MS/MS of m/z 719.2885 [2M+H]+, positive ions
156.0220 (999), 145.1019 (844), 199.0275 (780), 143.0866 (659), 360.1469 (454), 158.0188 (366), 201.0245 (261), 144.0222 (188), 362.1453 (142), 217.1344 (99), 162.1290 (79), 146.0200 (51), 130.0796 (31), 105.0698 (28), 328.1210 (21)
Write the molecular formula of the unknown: C19H22ClN3O2
Inferred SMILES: COc1ncc(CNC(=O)N2CC(Cc3cccc(C)c3)C2)cc1Cl
Molecule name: N-[(5-chloro-6-methoxypyridin-3-yl)methyl]-3-[(3-methylphenyl)methyl]azetidine-1-carboxamide
Which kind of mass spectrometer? Bruker timsTOF Pro 2
Which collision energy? 60 eV
Collision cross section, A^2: 261.9
